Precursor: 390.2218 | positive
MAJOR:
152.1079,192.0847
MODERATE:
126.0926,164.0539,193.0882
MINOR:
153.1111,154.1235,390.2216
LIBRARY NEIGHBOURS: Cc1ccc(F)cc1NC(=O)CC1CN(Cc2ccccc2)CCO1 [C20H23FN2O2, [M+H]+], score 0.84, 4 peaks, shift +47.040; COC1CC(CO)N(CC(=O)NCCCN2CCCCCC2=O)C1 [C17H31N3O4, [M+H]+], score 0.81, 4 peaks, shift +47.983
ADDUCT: [M+H]+
FORMULA: C21H31N3O2S
FRAGMENTS: 192.0847 C11H14NS+, 164.0539 C9H10NS+, 154.1235 C9H16NO+, 152.1079 C9H14NO+, 126.0926 C7H12NO+
SMILES: O=C(NC1CCN(C2CCOC2)CC1)C(c1ccccc1)N1CCSCC1
INSTRUMENT: Bruker timsTOF Pro 2
COLLISION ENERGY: 40 eV
CCS: 196.8
